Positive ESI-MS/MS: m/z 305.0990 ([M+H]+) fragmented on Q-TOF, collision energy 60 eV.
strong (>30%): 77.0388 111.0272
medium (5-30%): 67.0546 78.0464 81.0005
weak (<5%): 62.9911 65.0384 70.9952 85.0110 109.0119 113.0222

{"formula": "C12H20N2O3S2", "groups": "urea, thiophene", "smiles": "CC(CCS(C)(=O)=O)NC(=O)NC(C)c1cccs1"}
